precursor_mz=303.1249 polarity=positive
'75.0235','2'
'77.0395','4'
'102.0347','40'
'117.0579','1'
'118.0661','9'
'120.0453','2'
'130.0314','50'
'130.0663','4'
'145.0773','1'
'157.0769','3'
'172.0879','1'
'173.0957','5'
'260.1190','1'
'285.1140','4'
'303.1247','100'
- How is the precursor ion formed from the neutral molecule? [M+H]+
- Exact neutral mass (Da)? 302.1168
- Formulas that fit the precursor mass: C9H23ClN4O3S (-1.0 ppm), C18H14N4O (+2.9 ppm), C17H18O5 (+7.3 ppm); 41 CHNOPSFCl formulas within 10 ppm
- What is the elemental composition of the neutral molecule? C18H14N4O
- MS2 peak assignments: 285.1140 C18H13N4+; 157.0769 C10H9N2+; 130.0314 C8H4NO+; 102.0347 C7H4N+; 77.0395 C6H5+
- Detected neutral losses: H2O (water) to 285.1140
- Any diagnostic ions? 77.0395 = phenyl
- Compound: 4-cyano-N-(5-methyl-1-phenyl-1H-pyrazol-4-yl)benzamide
- 2D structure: c1cccc(-n2ncc(NC(=O)c3ccc(C#N)cc3)c2C)c1
- Instrument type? Bruker timsTOF Pro 2
- Energy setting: stepped 20/40/60 eV
- CCS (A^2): 181.0
